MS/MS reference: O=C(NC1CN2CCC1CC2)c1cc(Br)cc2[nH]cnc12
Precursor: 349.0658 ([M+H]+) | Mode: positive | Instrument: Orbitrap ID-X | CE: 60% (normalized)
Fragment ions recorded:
- Big peaks (above 30% of base peak): 81.0698 [C6H9+] 82.0651 [C5H8N+] 110.0964 [C7H12N+]
- Mid-size peaks (5-30%): 127.1230 [C7H15N2+] 128.1070 221.9663 [C8H5BrN3+] 222.9508 [C8H4BrN2O+]
